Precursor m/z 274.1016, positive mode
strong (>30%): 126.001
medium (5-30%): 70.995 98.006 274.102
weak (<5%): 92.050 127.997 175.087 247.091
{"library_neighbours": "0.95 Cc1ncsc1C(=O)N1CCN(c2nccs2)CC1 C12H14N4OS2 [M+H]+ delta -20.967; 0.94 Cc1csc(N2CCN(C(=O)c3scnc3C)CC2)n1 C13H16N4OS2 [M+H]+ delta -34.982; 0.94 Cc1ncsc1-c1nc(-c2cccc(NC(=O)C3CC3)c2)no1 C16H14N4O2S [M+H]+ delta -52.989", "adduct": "[M+H]+", "formula": "C14H15N3OS", "fragments": "175.087 C10H11N2O+, 126.001 C5H4NOS+, 98.006 C4H4NS+", "groups": "amide; pyridine; thiazole", "name": "N-cyclopropyl-4-methyl-N-[(pyridin-2-yl)methyl]-1,3-thiazole-5-carboxamide", "smiles": "Cc1ncsc1C(=O)N(Cc1ccccn1)C1CC1", "instrument": "Bruker timsTOF Pro 2", "collision_energy": "stepped 20/40/60 eV", "ccs": "158.7"}
